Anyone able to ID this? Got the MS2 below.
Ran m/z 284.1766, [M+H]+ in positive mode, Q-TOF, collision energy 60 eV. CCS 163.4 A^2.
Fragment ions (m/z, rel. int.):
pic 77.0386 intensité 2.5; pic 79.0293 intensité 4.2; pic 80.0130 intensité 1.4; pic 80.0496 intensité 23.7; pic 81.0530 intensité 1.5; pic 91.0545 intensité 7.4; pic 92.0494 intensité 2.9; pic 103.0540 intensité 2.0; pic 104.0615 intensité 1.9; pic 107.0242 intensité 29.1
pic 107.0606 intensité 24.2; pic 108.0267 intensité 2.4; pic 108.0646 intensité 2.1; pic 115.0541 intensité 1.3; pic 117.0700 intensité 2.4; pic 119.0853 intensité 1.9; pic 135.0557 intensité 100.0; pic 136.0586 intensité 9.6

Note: [M+H]+ assumed; M = 284.1766 - 1.0073 = 283.1693 Da.
Even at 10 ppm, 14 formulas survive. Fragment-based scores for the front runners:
C14H22FN3O2 -1.0 ppm, 92%
C15H26NO2P -2.8 ppm, 18%
C17H21N3O +3.0 ppm, 90%
C10H18FN9 +8.5 ppm, 33%
C14H25N3OS -8.9 ppm, 90%
Parsimony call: C17H21N3O (+3.0 ppm, RDBE 9) beats C14H22FN3O2, which covers the fragments equally but needs more heteroatom kinds.
Annotated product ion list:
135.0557 C7H7N2O+, loss of C10H15N
107.0606 C6H7N2+, loss of C11H15NO
107.0242 C5H3N2O+, loss of C12H19N
91.0545 C7H7+, loss of C10H15N3O; benzyl/tropylium
79.0293 C4H3N2+, loss of C13H19NO
Confirmed: Cc1ccccc1CCN(C)C(=O)c1cn2c(n1)CCC2 (C17H21N3O).
